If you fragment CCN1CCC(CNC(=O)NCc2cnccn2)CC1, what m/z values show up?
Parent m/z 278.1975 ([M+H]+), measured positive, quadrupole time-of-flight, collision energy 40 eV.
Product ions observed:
• 72.0820 | 25 = C4H10N+
• 84.0819 | 38 = C5H10N+
• 93.0456 | 273 = C5H5N2+
• 98.0972 | 30 = C6H12N+
• 110.0721 | 141 = C5H8N3+
• 124.1126 | 44 = C8H14N+
• 126.1285 | 351 = C8H16N+
• 136.0510 | 28 = C6H6N3O+
• 169.1340 | 1000 = C9H17N2O+
Ion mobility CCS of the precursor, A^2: 165.7
